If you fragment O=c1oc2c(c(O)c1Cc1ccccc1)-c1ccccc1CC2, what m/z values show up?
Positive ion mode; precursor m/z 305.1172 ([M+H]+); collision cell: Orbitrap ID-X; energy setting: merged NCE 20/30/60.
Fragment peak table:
305.1173; 52 C20H17O3+
227.0702; 100 C14H11O3+
199.0752; 17 C13H11O2+
173.0597; 7 C11H9O2+
157.0646; 12 C11H9O+
153.0698; 5 C12H9+
145.0646; 4
143.0854; 6
131.0854; 5
129.0697; 16
128.0619; 6
117.0697; 10
